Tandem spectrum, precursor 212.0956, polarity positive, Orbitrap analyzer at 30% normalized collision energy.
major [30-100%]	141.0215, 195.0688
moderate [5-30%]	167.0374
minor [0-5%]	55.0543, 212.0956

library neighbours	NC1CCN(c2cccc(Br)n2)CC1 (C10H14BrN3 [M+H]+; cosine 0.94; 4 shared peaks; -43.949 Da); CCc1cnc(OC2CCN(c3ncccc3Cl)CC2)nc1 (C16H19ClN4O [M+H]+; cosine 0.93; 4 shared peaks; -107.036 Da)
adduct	[M+H]+
neutral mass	211.0876
candidate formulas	C5H11F2N5O2 (+1.1 ppm), C7H15ClFN3O (-2.1 ppm), C7H17NO4S (+2.3 ppm), C10H14ClN3 (+3.3 ppm), C8H13N5S (-4.0 ppm); 6 CHNOPSFCl formulas within 5 ppm
formula	C10H14ClN3
precursor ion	C10H15ClN3+
fragments	195.0688 C10H12ClN2+; 167.0374 C8H8ClN2+; 141.0215 C6H6ClN2+
class	Organonitrogen compounds / Amines
smiles	NC1CCN(c2cccc(Cl)n2)CC1
